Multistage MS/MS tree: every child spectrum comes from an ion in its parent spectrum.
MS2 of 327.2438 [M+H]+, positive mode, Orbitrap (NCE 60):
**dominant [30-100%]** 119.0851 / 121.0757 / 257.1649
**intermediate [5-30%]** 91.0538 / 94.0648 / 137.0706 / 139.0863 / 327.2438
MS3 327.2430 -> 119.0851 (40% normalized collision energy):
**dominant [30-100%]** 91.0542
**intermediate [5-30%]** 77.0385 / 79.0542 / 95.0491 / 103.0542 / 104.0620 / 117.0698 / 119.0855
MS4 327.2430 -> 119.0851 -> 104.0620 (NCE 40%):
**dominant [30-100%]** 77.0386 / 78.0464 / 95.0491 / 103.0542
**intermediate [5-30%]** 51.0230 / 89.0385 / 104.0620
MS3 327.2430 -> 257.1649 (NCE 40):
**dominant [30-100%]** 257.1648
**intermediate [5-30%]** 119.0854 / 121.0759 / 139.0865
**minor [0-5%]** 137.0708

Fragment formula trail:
C21H31N2O+ -(C12H20N2O)-> C9H11+ -(CH3)-> C8H8+
C21H31N2O+ -(C5H10)-> C16H21N2O+
1. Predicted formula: C21H30N2O
2. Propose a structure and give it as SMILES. CCC(CC)Nc1cc(C)nc(Oc2c(C)cc(C)cc2C)c1C
